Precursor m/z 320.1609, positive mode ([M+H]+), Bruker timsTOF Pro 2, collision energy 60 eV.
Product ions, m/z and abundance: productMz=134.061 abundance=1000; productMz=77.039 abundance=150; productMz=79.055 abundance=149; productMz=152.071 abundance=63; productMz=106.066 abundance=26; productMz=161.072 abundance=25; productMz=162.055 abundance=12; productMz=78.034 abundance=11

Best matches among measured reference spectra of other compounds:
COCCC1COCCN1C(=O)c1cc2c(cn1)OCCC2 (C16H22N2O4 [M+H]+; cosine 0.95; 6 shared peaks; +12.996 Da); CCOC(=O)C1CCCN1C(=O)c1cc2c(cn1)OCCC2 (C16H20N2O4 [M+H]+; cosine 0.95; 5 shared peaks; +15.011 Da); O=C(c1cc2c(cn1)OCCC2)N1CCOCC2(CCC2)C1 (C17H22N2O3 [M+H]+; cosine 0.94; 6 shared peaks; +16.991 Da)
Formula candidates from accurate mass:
C16H21N3O4 (+1.3 ppm), C11H22ClN7O2 (+4.0 ppm), C17H22FN3S (+5.6 ppm), C16H22ClN5 (-8.6 ppm); 30 CHNOPSFCl formulas within 10 ppm
Neutral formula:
C16H21N3O4
What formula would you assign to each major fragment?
152.071 C8H10NO2+; 134.061 C8H8NO+
What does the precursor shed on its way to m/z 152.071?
C8H12N2O2
RDBE:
8
Inferred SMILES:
CC(=O)NCC1CN(C(=O)c2cc3c(cn2)OCCC3)CCO1
